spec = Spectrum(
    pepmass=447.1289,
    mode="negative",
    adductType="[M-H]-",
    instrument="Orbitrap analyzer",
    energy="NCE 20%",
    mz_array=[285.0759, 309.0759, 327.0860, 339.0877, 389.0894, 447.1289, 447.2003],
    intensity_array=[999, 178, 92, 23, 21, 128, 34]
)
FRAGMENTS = 327.0860 C18H15O6-, 309.0759 C18H13O5-, 285.0759 C16H13O5-
NEUTRAL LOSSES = C6H10O5 (an anhydrohexose) to 285.0759
FORMULA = C22H24O10
CLASS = Flavonoids / Flavonoid glycosides
NP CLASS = Shikimates and Phenylpropanoids / Flavonoids
NAME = Isosakuranin
SMILES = c1(OC2OC(CO)C(O)C(O)C2O)cc(O)c2c(c1)OC(c1ccc(OC)cc1)CC2=O
